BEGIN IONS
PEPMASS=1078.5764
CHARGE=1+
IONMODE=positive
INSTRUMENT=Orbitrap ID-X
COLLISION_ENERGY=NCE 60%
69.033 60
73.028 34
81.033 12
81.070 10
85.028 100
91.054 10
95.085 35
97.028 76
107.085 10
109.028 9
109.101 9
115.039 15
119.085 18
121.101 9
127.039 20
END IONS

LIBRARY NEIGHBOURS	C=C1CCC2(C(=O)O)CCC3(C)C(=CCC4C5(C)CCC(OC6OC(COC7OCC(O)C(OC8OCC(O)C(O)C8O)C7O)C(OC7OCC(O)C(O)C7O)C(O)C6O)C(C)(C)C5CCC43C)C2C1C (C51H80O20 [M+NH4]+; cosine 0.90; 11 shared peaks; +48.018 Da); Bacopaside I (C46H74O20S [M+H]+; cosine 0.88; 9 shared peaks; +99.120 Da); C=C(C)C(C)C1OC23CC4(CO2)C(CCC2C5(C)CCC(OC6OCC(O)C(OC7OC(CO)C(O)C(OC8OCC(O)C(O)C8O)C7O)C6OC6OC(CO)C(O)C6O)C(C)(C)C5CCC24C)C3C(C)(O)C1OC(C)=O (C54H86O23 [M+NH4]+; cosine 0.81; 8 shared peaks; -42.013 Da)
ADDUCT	[M+NH4]+
FORMULA	C52H84O22
FRAGMENTS	127.039 C6H7O3+, 97.028 C5H5O2+, 85.028 C4H5O2+, 73.028 C3H5O2+, 69.033 C4H5O+
CLASS	Terpene glycosides
NP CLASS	Terpenoids; Triterpenoids
SMILES	CC1(C)CCC2(C(=O)O)C(O)CC3(C)C(=CCC4C5(C)CCC(OC6OC(COC7OCC(O)C(O)C7OC7OCC(O)C(O)C7O)C(O)C(O)C6OC6OC(CO)C(O)C(O)C6O)C(C)(C)C5CCC43C)C2C1
REPORTED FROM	Pithecellobium dulce, Albizia inundata
